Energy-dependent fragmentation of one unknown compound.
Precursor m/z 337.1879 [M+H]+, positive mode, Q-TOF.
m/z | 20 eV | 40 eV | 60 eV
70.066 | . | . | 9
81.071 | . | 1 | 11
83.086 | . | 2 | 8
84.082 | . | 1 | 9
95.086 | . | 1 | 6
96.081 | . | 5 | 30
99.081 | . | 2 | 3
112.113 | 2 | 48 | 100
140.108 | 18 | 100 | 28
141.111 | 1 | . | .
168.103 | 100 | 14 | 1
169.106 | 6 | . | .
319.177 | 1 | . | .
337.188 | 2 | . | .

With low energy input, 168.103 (C9H14NO2+) is the prominent product ion; with high energy input, 112.113 (C7H14N+) is.
Fragments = 168.103 C9H14NO2+; 140.108 C8H14NO+; 112.113 C7H14N+; 96.081 C6H10N+; 81.071 C6H9+
Formula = C16H24N4O4
Smiles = CC(C)(C(=O)O)n1ccc(NC(=O)CN2CCCCCCC2=O)n1
